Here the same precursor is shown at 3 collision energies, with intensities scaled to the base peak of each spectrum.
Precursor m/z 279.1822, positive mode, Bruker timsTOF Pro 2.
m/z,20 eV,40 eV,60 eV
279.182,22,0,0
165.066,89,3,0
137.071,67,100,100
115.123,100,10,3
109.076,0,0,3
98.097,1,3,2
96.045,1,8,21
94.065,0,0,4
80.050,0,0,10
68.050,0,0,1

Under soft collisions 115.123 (C6H15N2+) leads; under hard collisions 137.071 (C7H9N2O+) leads.
{"adduct": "[M+H]+", "fragments": "165.066 C8H9N2O2+; 137.071 C7H9N2O+; 115.123 C6H15N2+; 96.045 C5H6NO+", "formula": "C14H22N4O2", "name": "5-[2-(3,5-dimethylpiperazin-1-yl)-2-oxoethyl]-2,6-dimethyl-3,4-dihydropyrimidin-4-one", "smiles": "Cc1nc(C)c(CC(=O)N2CC(C)NC(C)C2)c(=O)[nH]1"}
